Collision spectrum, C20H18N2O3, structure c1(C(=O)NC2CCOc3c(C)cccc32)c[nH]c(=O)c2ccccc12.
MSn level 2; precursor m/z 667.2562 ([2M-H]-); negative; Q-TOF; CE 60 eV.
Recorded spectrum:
{134.062, 14.1} C8H8NO-|{144.045, 35.8} C9H6NO-|{333.125, 100.0} C20H17N2O3-
CCS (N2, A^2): 270.1
